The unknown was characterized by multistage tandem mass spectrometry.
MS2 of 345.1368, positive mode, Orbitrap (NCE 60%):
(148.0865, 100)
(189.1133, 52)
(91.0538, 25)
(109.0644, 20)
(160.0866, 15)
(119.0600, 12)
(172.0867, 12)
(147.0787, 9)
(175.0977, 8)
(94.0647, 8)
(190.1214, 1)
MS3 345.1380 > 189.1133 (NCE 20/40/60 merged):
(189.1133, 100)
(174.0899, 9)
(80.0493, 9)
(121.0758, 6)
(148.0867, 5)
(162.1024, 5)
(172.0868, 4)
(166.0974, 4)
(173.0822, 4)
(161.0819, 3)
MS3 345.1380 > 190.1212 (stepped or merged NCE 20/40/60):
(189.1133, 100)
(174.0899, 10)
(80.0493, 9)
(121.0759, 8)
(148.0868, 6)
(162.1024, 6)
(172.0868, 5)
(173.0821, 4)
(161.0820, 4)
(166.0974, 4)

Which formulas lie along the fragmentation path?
C17H21N4O2S+ -(C7H8O2S)-> C10H13N4+
C17H21N4O2S+ -(C7H7O2S)-> C10H14N4+
{"adduct": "[M+H]+", "formula": "C17H20N4O2S", "smiles": "Cc1cccc(S(=O)(=O)NCCCc2cnc3cc(C)nn3c2)c1"}
